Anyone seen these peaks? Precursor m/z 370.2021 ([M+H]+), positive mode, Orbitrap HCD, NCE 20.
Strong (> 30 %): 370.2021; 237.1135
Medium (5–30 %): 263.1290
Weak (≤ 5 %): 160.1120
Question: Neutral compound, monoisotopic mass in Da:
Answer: 369.1953
Question: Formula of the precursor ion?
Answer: C23H24N5+
Question: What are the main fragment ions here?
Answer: 263.1290 C16H15N4+, 237.1135 C14H13N4+, 160.1120 C11H14N+
Question: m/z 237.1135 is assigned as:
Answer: C14H13N4+
Question: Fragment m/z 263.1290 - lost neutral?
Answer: C7H9N
Question: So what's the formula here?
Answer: C23H23N5
Question: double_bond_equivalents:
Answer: 15
Question: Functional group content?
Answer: aniline nitrogen, benzene ring, piperazine, pyrazole
Question: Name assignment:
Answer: 1-(2-METHYLPHENYL)-4-{2-PHENYLPYRAZOLO[1,5-A]PYRAZIN-4-YL}PIPERAZINE
Question: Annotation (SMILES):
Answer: Cc1ccccc1N1CCN(c2nccn3nc(-c4ccccc4)cc23)CC1
